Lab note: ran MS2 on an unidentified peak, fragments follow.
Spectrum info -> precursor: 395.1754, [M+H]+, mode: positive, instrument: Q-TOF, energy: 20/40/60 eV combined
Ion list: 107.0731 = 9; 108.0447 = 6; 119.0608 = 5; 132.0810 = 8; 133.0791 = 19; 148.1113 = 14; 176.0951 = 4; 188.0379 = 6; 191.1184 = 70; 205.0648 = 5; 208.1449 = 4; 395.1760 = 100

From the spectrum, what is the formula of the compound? C18H26N4O4S. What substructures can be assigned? amide; urea; pyridine. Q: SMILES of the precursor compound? C(NC(=O)N1CC2(C1)C(C(N)=O)CCS2(=O)=O)c1cnccc1C(C)(C)C. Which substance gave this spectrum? N2-[(4-tert-butylpyridin-3-yl)methyl]-5,5-dioxo-5lambda6-thia-2-azaspiro[3.4]octane-2,8-dicarboxamide.
